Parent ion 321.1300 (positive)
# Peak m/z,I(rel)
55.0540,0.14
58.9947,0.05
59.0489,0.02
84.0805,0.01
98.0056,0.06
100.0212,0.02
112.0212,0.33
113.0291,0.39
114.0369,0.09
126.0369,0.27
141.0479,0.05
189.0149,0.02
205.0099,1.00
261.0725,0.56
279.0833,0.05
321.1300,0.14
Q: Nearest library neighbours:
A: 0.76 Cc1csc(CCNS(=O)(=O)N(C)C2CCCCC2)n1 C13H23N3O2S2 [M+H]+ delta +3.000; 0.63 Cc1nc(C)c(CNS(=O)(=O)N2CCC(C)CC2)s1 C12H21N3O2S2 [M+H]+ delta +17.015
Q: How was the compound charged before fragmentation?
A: [M+H]+
Q: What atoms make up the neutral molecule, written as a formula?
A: C13H24N2O3S2
Q: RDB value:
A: 3
Q: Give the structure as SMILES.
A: CC(C)OC(C)(C)CS(=O)(=O)NCC(C)c1nccs1
Q: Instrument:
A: Orbitrap ID-X
Q: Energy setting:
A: merged NCE 15/20/60
